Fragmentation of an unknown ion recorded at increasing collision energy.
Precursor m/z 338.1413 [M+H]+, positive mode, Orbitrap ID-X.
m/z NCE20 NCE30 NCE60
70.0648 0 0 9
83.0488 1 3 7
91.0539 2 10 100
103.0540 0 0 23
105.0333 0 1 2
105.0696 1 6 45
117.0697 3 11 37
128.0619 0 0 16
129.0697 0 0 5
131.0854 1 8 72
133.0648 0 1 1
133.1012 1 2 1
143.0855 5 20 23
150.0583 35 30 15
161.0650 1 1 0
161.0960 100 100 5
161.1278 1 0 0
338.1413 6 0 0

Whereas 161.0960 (C11H13O+) is the most intense fragment under gentle conditions, 91.0539 (C7H7+) prevails under harsh ones.
{"fragments": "161.0960 C11H13O+, 150.0583 C5H12NO2S+, 143.0855 C11H11+, 131.0854 C10H11+, 128.0619 C10H8+, 117.0697 C9H9+, 105.0696 C8H9+, 103.0540 C8H7+", "formula": "C17H23NO4S", "smiles": "CS(=O)(=O)C1CCN(C(=O)C2(c3ccccc3)CCOCC2)C1"}
